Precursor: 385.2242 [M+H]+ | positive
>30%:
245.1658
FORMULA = C21H28N4O3
NAME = N,N-dimethyl-3-[(2-{5-[(2R)-oxolan-2-yl]-1,3,4-oxadiazol-2-yl}piperidin-1-yl)methyl]benzamide
SMILES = CN(C)C(=O)c1cccc(CN2CCCCC2c2nnc(C3CCCO3)o2)c1
INSTRUMENT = Bruker timsTOF Pro 2
COLLISION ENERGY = 20 eV
CCS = 187.4
